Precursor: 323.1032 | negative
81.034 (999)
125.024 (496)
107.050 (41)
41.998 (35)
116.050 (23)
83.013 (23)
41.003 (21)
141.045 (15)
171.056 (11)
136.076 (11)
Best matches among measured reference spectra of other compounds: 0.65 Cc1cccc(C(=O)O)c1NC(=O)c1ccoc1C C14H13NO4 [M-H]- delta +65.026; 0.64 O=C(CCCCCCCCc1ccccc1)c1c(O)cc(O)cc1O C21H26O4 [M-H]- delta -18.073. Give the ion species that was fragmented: [M-H]-. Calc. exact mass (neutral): 324.1110. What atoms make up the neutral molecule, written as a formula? C18H16N2O4. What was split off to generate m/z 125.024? C12H10N2O. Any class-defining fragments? 41.998 = cyanate. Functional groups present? amide; benzene ring; indole. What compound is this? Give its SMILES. Cc1cc(OC2CN(C(=O)c3ccc4[nH]ccc4c3)C2)cc(=O)o1. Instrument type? Orbitrap ID-X. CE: 60% (normalized).
